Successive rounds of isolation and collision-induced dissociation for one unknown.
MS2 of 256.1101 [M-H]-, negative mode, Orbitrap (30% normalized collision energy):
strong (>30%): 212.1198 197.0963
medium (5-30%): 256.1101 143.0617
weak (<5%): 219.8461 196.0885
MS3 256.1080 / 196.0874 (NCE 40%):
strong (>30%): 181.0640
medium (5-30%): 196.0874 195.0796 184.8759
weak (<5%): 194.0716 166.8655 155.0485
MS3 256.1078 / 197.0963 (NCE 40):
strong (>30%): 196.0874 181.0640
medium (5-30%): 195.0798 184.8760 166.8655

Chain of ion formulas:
C14H14N3O2-, minus C2H4O2 gives C12H10N3-
formula: C14H15N3O2
name: 3,6-Dicyclopropyl-1-methyl-1H-pyrazolo[3,4-b]pyridine-4-carboxylic acid
smiles: Cn1nc(C2CC2)c2c(C(=O)O)cc(C3CC3)nc21
